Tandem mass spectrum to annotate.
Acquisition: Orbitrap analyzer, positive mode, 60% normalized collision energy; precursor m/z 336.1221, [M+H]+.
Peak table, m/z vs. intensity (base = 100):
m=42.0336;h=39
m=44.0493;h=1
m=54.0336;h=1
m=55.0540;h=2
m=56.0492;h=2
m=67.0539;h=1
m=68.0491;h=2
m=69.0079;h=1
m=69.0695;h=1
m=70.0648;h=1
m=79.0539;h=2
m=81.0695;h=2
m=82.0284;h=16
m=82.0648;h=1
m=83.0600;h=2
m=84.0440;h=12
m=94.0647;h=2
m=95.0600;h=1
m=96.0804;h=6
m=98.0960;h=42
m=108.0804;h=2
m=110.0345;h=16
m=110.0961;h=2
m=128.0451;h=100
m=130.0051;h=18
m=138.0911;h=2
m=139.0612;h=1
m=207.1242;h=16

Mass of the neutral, [M+H]+ basis: 336.1221 - 1.0073 = 335.1148 Da
Formula: C15H18ClN5O2, -0.2 ppm, RDBE 9 (one of 35 candidates at 5 ppm).
Main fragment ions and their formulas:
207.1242 C10H15N4O+, loss of C5H4ClNO
130.0051 C5H5ClNO+, loss of C10H14N4O
110.0345 C4H4N3O+, loss of C11H15ClN2O
98.0960 C6H12N+, loss of C9H7ClN4O2
42.0336 C2H4N+, loss of C13H15ClN4O2
Output: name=3-chloro-4-{[1-(1-methyl-1H-1,2,3-triazole-4-carbonyl)piperidin-4-yl]methoxy}pyridine; formula=C15H18ClN5O2; smiles=C1CN(C(=O)c2cn(C)nn2)CCC1COc1ccncc1Cl
